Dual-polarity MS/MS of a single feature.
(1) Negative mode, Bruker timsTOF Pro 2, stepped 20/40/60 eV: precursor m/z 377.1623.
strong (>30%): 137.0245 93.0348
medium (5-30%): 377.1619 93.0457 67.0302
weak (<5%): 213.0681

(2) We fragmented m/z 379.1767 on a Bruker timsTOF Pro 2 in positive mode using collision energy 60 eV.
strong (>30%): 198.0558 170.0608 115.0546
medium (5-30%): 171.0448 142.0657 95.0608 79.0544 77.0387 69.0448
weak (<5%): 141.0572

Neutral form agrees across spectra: 378.1696 from 377.1623 as [M-H]-; 378.1694 from 379.1767 as [M+H]+.
{"formula": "C21H22N4O3", "fragments": "from the [M-H]- precursor, 213.0681 C12H9N2O2-, 93.0457 C5H5N2-, 93.0348 C6H5O-, 67.0302 C3H3N2-", "smiles": "O=C(NC1CC(Cn2cccn2)CC1O)c1ccccc1Oc1cccnc1"}
